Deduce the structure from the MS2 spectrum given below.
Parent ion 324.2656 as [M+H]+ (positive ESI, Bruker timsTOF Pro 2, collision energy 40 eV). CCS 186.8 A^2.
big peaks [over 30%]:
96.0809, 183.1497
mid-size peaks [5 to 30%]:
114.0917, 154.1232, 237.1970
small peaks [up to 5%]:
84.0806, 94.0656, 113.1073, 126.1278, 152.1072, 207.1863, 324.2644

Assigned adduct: [M+H]+. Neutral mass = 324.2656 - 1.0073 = 323.2583 Da.
7 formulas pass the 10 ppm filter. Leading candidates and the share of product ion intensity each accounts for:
C11H33N9S +1.1 ppm, 1%
C18H33N3O2 +3.2 ppm, 97%
C13H31F2N7 -8.0 ppm, 1%
C11H30FN9O +8.0 ppm, 8%
C23H33N -9.2 ppm, 44%
No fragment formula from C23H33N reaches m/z 183.1497, yet C18H33N3O2 explains it as C10H19N2O+.
Of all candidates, C18H33N3O2 explains the product ions best (+3.2 ppm, RDBE 4).
MS2 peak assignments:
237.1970 C14H25N2O+, loss of C4H9NO
183.1497 C10H19N2O+, loss of C8H15NO
154.1232 C9H16NO+, loss of C9H18N2O
114.0917 C6H12NO+, loss of C12H22N2O
96.0809 C6H10N+, loss of C12H24N2O2
Candidate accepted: CC1CC(C)CN(C(=O)CN2CCCC(NC(=O)C(C)C)C2)C1, C18H33N3O2.
